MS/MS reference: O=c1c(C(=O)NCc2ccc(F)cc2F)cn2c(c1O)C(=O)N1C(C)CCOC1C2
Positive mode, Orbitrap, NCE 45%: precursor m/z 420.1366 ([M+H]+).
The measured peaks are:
high [30-100%]: m/z 127.0349	295.0922
mid [5-30%]: m/z 277.0819
low [0-5%]: m/z 114.0908	233.0917	267.0970
